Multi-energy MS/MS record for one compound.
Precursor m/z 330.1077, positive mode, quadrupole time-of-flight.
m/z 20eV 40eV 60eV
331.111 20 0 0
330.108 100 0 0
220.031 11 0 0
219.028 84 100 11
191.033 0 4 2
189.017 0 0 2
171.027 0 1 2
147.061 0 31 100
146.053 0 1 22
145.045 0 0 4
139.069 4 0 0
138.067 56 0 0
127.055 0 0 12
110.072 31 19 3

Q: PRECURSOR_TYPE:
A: [M+H]+
Q: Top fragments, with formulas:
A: 219.028 C12H8FOS+; 138.067 C6H8N3O+
Q: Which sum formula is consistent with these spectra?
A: C17H16FN3OS
Q: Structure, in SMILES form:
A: Cc1cc(C(=O)N(C)c2cnn(C)c2)sc1-c1ccc(F)cc1
Q: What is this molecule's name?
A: 5-(4-fluorophenyl)-N,4-dimethyl-N-(1-methyl-1H-pyrazol-4-yl)thiophene-2-carboxamide
